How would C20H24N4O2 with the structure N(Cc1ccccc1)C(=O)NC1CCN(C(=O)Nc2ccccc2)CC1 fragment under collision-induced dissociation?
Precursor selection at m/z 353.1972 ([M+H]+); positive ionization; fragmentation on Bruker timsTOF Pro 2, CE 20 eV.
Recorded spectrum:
strong (>30%): 127.0871
medium (5-30%): 220.1448 246.1243
weak (<5%): 91.0546 108.0812 260.1395
Collision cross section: 185.2
